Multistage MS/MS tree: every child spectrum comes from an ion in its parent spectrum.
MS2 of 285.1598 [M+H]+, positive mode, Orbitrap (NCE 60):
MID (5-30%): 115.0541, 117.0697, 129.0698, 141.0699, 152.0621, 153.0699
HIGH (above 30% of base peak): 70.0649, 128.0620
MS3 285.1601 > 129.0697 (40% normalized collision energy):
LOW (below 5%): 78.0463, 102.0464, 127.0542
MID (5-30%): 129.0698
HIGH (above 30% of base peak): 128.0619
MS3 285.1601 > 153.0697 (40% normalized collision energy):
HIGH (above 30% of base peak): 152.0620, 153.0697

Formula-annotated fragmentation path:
C17H21N2O2+ -(C7H12N2O2)-> C10H9+
C17H21N2O2+ -(C5H12N2O2)-> C12H9+
formula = C17H20N2O2
smiles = C#CCOC1Cc2ccccc2C1NC(=O)C1CCCN1
